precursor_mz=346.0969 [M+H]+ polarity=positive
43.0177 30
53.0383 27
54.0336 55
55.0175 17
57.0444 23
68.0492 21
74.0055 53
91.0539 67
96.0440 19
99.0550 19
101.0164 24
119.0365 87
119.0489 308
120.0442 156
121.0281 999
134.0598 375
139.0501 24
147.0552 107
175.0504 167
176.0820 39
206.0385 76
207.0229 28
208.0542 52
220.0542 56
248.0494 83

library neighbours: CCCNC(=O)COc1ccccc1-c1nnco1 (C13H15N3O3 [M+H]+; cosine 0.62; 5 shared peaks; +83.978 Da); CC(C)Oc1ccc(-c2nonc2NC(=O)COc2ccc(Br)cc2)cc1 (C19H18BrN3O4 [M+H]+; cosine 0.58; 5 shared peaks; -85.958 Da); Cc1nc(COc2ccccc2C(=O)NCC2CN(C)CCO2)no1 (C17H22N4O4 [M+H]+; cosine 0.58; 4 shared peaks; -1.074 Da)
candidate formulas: C15H15N5O3S (+0.2 ppm), C16H8FN9 (+2.8 ppm), C12H16FN5O4S (-3.1 ppm), C13H20N3O4PS (-4.6 ppm); 41 CHNOPSFCl formulas within 5 ppm
formula: C15H15N5O3S
precursor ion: C15H16N5O3S+
fragments: 248.0494 C11H10N3O2S+, 220.0542 C10H10N3OS+, 206.0385 C9H8N3OS+
smiles: Cc1cc(NC(=O)CSc2nnc(-c3ccc(O)cc3)n2C)no1
instrument: Orbitrap ID-X
collision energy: 60% (normalized)
